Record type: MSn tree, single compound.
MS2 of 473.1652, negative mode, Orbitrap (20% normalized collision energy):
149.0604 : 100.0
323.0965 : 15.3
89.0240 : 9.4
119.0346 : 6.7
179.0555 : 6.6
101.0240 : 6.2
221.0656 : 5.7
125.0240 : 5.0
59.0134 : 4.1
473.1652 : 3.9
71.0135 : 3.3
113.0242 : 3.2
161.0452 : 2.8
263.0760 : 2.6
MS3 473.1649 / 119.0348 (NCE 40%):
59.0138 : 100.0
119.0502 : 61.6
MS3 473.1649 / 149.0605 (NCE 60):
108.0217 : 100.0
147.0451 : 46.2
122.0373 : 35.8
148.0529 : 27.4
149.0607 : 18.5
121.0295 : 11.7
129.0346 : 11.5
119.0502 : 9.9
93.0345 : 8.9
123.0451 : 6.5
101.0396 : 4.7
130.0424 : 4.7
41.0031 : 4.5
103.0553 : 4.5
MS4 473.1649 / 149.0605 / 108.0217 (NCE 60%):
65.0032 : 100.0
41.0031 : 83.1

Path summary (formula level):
C21H29O12-, minus C17H22O8 gives C4H7O4-
C21H29O12-, minus C12H20O10 gives C9H9O2-, minus C3H5 gives C6H4O2-
Question: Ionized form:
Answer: [M-H]-
Question: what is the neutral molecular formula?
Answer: C21H30O12
Question: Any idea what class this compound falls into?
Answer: Carbohydrates and carbohydrate conjugates
Question: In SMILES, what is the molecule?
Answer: C=CCc1ccc(OC2OC(COC3OC(CO)C(O)C(O)C3O)C(O)C(O)C2O)c(O)c1
